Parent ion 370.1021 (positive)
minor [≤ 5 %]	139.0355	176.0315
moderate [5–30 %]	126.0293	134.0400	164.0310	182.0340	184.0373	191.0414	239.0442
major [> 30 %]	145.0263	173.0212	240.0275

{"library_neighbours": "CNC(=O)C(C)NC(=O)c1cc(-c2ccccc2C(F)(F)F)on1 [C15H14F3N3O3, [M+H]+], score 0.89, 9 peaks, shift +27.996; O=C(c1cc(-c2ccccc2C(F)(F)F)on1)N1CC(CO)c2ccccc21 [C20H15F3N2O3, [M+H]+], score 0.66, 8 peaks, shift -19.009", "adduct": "[M+H]+", "candidate_formulas": "C16H14F3N3O4 (+3.2 ppm), C16H17ClF5NO (+8.0 ppm), C8H22Cl2FN7O2S (+8.5 ppm); 125 CHNOPSFCl formulas within 10 ppm", "formula": "C16H14F3N3O4", "smiles": "O=C1CN(C(=O)c2cc(-c3ccccc3C(F)(F)F)on2)CC(CO)N1", "instrument": "Bruker timsTOF Pro 2", "collision_energy": "60 eV", "ccs": "185.4"}
